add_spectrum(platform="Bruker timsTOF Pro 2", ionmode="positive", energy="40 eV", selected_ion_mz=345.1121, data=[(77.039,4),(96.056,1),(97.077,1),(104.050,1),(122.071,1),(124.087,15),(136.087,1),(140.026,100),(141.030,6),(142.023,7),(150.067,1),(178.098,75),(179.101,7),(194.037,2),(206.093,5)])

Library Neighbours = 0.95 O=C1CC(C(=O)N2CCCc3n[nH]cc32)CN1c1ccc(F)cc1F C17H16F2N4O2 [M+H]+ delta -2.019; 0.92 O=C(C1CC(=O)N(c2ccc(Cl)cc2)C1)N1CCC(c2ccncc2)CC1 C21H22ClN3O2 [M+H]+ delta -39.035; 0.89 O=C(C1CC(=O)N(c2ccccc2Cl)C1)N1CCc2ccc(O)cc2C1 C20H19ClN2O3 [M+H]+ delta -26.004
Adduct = [M+H]+
Neutral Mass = 344.1040
Candidate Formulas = C17H17ClN4O2 (+2.4 ppm), C14H21Cl2F3N2 (+4.2 ppm), C14H23ClF2O3S (+6.9 ppm); 90 CHNOPSFCl formulas within 10 ppm
Formula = C17H17ClN4O2
Fragments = 178.098 C9H12N3O+; 140.026 C7H7ClN+; 124.087 C6H10N3+
Diagnostic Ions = 77.039 = phenyl
Name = 1-(2-chlorophenyl)-4-{2H,4H,5H,6H,7H-pyrazolo[4,3-b]pyridine-4-carbonyl}pyrrolidin-2-one
Smiles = c12c[nH]nc1CCCN2C(=O)C1CC(=O)N(c2ccccc2Cl)C1
